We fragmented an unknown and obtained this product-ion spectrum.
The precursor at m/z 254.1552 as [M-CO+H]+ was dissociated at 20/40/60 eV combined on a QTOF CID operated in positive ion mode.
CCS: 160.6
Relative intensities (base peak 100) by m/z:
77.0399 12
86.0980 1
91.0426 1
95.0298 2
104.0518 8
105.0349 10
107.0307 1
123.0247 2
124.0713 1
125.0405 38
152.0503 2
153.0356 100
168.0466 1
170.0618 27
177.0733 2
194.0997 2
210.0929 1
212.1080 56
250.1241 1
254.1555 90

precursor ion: C14H21FNO2+
formula: C15H20FNO3
rdbe: 6
smiles: COCC1CCCN(Cc2ccc(C(=O)O)c(F)c2)C1
